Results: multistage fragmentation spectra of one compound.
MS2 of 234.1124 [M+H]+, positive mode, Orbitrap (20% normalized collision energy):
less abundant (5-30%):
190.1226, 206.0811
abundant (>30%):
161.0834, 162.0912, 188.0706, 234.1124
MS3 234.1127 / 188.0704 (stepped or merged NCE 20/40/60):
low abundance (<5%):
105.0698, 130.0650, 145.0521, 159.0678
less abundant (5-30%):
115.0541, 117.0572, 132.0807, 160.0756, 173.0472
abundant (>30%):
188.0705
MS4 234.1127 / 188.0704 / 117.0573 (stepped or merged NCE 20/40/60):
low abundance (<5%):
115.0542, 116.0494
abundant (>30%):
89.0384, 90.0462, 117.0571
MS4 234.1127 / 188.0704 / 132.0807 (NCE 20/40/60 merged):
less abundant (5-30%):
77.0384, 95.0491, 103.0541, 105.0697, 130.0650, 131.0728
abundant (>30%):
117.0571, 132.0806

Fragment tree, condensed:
C13H16NO3+, minus C2H6O gives C11H10NO2+, minus C3H3O2 gives C8H7N+
C13H16NO3+, minus C2H6O gives C11H10NO2+, minus C2O2 gives C9H10N+
Which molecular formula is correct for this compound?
C13H15NO3
Give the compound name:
Mecarbinate
Annotation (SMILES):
CCOC(=O)c1c(C)n(C)c2ccc(O)cc12
